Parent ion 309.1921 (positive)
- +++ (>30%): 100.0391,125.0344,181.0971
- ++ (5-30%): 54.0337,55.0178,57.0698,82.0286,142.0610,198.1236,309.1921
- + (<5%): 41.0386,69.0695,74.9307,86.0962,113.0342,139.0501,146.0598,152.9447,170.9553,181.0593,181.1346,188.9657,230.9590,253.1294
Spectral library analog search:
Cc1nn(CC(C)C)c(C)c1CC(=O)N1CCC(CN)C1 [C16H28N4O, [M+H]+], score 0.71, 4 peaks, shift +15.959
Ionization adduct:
[M+H]+
Which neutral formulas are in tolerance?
C15H24N4O3 (-0.1 ppm), C13H26F2N4S (+0.6 ppm), C15H32O2S2 (+1.5 ppm), C9H25N8O2P (+3.3 ppm), C14H28O7 (+4.3 ppm); 7 CHNOPSFCl formulas within 5 ppm
Which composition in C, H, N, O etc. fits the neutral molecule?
C15H24N4O3
Major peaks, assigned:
181.0971 C9H13N2O2+; 125.0344 C5H5N2O2+; 82.0286 C4H4NO+; 55.0178 C3H3O+; 54.0337 C3H4N+
Which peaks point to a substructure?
57.0698 = butyl cation
Give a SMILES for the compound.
c1(=O)[nH]c(=O)n(C(C)(C)C)cc1CNC(=O)NCC1CCC1
Instrument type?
Orbitrap ID-X, MSn scans merged into one pseudo-MS2
Collision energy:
NCE 15/20/40/60 merged
